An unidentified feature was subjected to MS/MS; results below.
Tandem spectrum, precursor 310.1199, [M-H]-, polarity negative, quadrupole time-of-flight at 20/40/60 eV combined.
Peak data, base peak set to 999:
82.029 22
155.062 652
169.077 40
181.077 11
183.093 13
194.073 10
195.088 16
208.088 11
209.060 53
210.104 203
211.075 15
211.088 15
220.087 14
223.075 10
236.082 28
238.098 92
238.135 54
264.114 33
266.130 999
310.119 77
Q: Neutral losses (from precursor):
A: CO2 (carbon dioxide) to 266.130; CH2O2 (formic acid (or H2O + CO)) to 264.114
Q: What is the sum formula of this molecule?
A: C17H17N3O3
Q: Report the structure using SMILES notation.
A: O=C(O)CN(C(=O)c1cnc(-c2ccccc2)nc1)C1CCC1
